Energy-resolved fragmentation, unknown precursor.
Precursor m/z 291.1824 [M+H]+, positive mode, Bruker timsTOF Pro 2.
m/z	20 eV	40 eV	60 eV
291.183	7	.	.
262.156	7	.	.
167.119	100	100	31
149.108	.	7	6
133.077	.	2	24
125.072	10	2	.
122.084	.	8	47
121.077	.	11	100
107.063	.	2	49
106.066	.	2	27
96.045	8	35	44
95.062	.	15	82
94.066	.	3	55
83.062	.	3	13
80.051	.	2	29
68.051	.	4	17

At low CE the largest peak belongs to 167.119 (C9H15N2O+); by high CE, 121.077 (C7H9N2+) is largest.
- Chemical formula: C15H22N4O2
- Proposed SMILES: c1cnn(C)c1C1OCCCC1CNCc1conc1C
